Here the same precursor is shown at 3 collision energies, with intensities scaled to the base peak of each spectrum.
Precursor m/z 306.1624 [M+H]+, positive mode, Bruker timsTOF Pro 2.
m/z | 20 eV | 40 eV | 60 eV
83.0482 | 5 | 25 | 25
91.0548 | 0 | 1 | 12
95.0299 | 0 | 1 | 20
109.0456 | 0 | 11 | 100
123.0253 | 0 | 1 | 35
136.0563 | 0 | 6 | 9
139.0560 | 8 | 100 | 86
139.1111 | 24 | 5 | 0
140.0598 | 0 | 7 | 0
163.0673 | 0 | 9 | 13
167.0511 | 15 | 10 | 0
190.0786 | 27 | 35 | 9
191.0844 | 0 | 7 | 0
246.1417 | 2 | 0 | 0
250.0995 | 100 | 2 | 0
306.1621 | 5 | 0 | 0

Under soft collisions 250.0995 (C12H13FN3O2+) leads; under hard collisions 109.0456 (C7H6F+) leads.
Q: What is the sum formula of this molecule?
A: C16H20FN3O2
Q: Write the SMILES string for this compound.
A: C(C)(C)(C)n1cc(NC(C(=O)OC)c2ccc(F)cc2)cn1
